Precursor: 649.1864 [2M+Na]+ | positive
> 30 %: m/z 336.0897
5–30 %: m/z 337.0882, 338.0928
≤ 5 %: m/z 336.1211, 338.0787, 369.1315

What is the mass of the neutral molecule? 313.0984. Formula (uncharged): C14H19NO5S. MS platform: Bruker timsTOF Pro 2. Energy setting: 20 eV. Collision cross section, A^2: 251.3.
